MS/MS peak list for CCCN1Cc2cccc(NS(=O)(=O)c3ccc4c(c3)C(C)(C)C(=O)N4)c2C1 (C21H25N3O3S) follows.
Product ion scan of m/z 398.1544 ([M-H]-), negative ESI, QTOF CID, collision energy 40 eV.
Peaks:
mz | 145.053 | 160.077 | 209.015 | 210.023 | 224.039 | 276.115 | 289.122 | 340.077 | 341.085 | 354.092 | 368.108 | 381.115 | 382.123 | 383.131 | 396.140 | 398.155
Intensity | 0.099 | 0.165 | 0.056 | 0.131 | 0.365 | 0.134 | 0.056 | 0.265 | 0.040 | 0.120 | 0.071 | 0.060 | 0.048 | 0.140 | 0.360 | 1.000
assignment | C9H7NO- | C10H10NO- | C9H7NO3S- | C9H8NO3S- | C10H10NO3S- | - | - | C17H14N3O3S- | C17H15N3O3S- | C18H16N3O3S- | C19H18N3O3S- | - | C20H20N3O3S- | C20H21N3O3S- | - | C21H24N3O3S-
Ion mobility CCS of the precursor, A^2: 200.2
